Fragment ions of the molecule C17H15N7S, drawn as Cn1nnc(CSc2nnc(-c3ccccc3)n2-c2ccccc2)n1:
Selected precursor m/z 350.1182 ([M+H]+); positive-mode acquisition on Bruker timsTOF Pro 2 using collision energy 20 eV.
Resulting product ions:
128.050 150
156.056 238
176.041 168
254.075 257
279.082 349
293.086 104
322.112 90
350.119 999
Collision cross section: 180.5
